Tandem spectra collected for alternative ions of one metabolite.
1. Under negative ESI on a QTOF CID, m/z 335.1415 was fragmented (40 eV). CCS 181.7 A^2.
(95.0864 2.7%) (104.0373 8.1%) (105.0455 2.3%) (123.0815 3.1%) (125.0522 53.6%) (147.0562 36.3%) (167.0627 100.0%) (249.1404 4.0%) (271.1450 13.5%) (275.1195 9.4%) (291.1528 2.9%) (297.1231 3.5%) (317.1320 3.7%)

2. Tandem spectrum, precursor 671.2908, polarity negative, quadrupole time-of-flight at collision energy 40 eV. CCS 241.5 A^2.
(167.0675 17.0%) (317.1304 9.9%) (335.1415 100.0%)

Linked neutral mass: 336.1488 from 335.1415 as [M-H]-, 336.1490 from 671.2908 as [2M-H]-
{"formula": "C17H21FN2O4", "fragments": "from the [2M-H]- precursor, 335.1415 C17H20FN2O4-; 317.1304 C17H18FN2O3-", "smiles": "CC(=O)Nc1cc(NC(=O)CC2(C(=O)O)CCCCC2)ccc1F", "name": "1-{[(3-acetamido-4-fluorophenyl)carbamoyl]methyl}cyclohexane-1-carboxylic acid"}
